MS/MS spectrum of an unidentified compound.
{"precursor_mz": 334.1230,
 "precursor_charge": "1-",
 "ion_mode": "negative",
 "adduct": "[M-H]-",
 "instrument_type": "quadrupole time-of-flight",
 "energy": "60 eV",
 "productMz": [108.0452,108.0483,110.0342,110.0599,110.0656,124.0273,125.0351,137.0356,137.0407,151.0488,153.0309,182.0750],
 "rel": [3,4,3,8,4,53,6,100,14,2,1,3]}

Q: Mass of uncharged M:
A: 335.1304
Q: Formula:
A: C16H21N3O3S
Q: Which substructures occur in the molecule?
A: amide; thiophene
Q: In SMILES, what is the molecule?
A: Cc1noc(C(NC(=O)C(C)c2ccsc2)C2CCOCC2)n1
